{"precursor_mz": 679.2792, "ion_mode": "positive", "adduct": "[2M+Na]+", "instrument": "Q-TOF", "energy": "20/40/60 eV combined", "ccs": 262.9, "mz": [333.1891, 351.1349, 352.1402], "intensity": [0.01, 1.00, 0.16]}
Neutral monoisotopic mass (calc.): 328.1448. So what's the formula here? C16H17FN6O.
